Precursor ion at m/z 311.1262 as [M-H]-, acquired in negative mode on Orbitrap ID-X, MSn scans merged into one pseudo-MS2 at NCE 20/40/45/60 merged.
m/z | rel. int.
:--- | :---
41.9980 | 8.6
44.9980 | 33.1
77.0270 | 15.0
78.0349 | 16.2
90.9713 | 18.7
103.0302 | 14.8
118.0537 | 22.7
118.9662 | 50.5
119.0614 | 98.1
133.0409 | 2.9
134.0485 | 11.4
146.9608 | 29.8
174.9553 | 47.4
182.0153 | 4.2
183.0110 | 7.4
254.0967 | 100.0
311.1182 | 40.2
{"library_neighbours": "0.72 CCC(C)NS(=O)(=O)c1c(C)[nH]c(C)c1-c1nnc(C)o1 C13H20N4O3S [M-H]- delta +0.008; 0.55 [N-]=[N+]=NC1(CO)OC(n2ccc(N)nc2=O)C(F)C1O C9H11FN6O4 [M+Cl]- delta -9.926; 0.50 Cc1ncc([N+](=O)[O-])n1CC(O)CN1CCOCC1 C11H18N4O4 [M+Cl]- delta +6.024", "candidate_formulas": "C15H16N6O2 (0.0 ppm), C7H17F5N6O2 (+0.5 ppm), C20H18F2O (+2.9 ppm); 23 CHNOPSFCl formulas within 5 ppm", "formula": "C15H16N6O2", "diagnostic_ions": "41.9980 = cyanate", "smiles": "c1ccc(-c2cn(C3CN(C(=O)N4CCNC4=O)C3)nn2)cc1"}
